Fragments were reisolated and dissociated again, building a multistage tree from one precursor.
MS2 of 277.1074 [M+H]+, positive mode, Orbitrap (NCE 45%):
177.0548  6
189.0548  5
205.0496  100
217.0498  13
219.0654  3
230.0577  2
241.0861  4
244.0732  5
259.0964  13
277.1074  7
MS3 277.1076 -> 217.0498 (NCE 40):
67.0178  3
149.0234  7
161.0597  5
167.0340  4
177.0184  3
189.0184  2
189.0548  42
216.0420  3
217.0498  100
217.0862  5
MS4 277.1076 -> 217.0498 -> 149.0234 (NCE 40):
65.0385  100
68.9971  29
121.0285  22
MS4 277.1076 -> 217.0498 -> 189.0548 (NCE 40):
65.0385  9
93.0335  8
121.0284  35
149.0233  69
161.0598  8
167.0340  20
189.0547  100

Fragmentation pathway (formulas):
C15H17O5+ -(C3H8O)-> C12H9O4+ -(C4H4O)-> C8H5O3+
C15H17O5+ -(C3H8O)-> C12H9O4+ -(CO)-> C11H9O3+
FORMULA	C15H16O5
SMILES	Cc1cc(=O)c2c(O)c3c(cc2o1)OC(C(C)(C)O)C3
NAME	Visammiol
MAIN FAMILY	Apiaceae
